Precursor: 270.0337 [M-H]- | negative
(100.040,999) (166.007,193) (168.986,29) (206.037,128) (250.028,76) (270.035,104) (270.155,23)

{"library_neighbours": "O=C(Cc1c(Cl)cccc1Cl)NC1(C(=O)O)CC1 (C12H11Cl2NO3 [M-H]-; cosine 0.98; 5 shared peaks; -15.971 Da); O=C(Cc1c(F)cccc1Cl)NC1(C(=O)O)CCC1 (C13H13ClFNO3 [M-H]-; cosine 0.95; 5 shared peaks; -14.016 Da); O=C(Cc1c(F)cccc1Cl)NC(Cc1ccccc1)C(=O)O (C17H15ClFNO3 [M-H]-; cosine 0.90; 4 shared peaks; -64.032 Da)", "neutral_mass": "271.0411", "formula": "C12H11ClFNO3", "smiles": "c1ccc(Cl)c(CC(=O)NC2(C(=O)O)CC2)c1F", "instrument": "Bruker timsTOF Pro 2", "collision_energy": "20 eV", "ccs": "170.1"}
